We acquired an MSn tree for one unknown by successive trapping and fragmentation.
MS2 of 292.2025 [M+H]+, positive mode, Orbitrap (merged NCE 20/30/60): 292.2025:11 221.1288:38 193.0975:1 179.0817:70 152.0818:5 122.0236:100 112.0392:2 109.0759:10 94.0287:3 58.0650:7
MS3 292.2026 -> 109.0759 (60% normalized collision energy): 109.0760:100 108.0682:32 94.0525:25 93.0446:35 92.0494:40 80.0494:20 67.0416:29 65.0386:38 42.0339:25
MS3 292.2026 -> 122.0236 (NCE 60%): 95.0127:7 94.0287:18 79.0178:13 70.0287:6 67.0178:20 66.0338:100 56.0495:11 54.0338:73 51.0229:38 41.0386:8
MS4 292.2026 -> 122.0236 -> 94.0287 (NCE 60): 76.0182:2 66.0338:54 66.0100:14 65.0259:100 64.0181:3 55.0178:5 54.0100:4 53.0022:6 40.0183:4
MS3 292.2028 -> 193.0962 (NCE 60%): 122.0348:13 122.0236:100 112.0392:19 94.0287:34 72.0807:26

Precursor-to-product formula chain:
C16H26N3O2+ -(C10H17NO2)-> C6H9N2+
C16H26N3O2+ -(C10H22N2)-> C6H4NO2+ -(CO)-> C5H4NO+
C16H26N3O2+ -(C6H13N)-> C10H13N2O2+
Assigned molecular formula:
C16H25N3O2
Any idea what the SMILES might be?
CC(C)Oc1ccc(C(=O)NCC(C)N(C)C2CC2)cn1
